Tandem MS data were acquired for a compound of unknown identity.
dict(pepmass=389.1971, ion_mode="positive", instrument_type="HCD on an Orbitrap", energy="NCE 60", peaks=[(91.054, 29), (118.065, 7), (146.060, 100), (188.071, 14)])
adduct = [M+H]+
formula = C23H24N4O2
smiles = CC(=O)N1CCc2cc(C(=O)N(C)Cc3nccn3Cc3ccccc3)ccc21
